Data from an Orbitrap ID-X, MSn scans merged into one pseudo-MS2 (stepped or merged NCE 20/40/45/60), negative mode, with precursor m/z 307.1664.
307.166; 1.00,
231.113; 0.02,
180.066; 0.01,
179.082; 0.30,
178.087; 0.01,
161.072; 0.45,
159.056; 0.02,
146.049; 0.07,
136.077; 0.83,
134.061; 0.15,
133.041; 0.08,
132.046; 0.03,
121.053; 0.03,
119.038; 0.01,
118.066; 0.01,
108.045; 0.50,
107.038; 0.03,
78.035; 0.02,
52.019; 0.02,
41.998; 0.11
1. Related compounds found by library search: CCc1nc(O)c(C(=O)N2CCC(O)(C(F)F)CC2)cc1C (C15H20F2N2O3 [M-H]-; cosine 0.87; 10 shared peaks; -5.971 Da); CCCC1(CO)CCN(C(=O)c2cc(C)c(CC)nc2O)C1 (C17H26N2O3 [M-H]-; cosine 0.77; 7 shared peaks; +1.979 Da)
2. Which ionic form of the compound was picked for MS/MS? [M-H]-
3. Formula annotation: C16H24N2O4
4. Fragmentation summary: 179.082 C9H11N2O2-, 161.072 C9H9N2O-, 136.077 C8H10NO-, 134.061 C8H8NO-, 108.045 C6H6NO-
5. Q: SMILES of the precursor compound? CCc1[nH]c(=O)c(C(=O)NC2(CCO)CCOCC2)cc1C
